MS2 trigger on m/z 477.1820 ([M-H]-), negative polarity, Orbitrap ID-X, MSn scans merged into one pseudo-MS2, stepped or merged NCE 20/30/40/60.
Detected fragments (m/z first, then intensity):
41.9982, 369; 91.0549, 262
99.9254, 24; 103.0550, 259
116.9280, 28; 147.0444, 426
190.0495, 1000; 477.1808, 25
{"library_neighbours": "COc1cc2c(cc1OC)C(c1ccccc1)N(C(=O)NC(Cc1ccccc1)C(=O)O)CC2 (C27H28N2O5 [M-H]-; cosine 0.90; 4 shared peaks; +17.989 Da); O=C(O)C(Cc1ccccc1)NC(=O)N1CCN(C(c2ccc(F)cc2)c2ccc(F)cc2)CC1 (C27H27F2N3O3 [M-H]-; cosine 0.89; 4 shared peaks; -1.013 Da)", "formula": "C27H27FN2O5", "fragments": "190.0495 C10H8NO3-; 147.0444 C9H7O2-; 103.0550 C8H7-; 91.0549 C7H7-; 41.9982 CNO-", "smiles": "COc1cc2c(cc1OC)C(c1ccc(F)cc1)N(C(=O)NC(Cc1ccccc1)C(=O)O)CC2"}
